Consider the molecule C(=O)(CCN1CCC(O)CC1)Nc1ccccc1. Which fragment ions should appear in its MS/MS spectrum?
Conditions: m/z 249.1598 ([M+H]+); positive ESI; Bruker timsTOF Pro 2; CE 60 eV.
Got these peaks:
70.0656(0.10) [C4H8N+] / 71.0496(0.26) [C4H7O+] / 77.0365(0.02) / 77.0394(0.05) [C6H5+] / 84.0807(0.08) [C5H10N+] / 92.0496(0.07) [C6H6N+] / 94.0665(0.02) [C6H8N+] / 96.0809(0.17) [C6H10N+] / 114.0912(1.00) [C6H12NO+]
